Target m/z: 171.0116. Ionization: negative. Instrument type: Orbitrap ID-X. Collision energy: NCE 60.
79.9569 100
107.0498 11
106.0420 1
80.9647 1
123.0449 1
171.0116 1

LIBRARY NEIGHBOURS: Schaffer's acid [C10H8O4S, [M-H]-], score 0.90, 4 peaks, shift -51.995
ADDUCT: [M-H]-
CANDIDATE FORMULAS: C5H10F2S2 (-1.9 ppm), C7H8O3S (-3.1 ppm), C4H6F2O5 (+3.2 ppm), C5H2F2N4O (-4.6 ppm)
FORMULA: C7H8O3S
FRAGMENTS: 79.9569 O3S-
RDBE: 4
CLASS: Benzenesulfonic acids and derivatives
SMILES: Cc1ccc(S(=O)(=O)O)cc1
NAME: P-toluenesulfonic acid
